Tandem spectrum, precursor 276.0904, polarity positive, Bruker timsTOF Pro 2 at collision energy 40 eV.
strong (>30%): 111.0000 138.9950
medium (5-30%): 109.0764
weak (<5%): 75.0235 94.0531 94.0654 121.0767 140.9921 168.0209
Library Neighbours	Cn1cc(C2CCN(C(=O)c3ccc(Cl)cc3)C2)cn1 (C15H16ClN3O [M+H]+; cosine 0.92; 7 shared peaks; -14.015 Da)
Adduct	[M+H]+
Candidate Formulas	C7H13F4N5S (+1.3 ppm), C11H17NO5S (+1.4 ppm), C11H15ClFN3O2 (-2.0 ppm), C14H14ClN3O (+2.1 ppm); 31 CHNOPSFCl formulas within 10 ppm
Formula	C14H14ClN3O
Smiles	Cn1cnc2c1CCN(C(=O)c1cccc(Cl)c1)C2
